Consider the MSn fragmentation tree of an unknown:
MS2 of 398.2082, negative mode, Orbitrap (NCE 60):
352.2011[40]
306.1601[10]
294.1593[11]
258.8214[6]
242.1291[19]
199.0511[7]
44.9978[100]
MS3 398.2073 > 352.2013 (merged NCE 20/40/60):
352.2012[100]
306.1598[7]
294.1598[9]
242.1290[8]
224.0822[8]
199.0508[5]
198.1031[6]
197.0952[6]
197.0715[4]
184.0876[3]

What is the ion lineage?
C22H28N3O4- -(CH2O2)-> C21H26N3O2-
Adduct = [M+HCOO]-
Formula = C21H27N3O2
Class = Quinolines and derivatives / Aminoquinolines and derivatives
Smiles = O1CCN(c2cc(C)c3cc(NC(=O)C4CCCCC4)ccc3n2)CC1
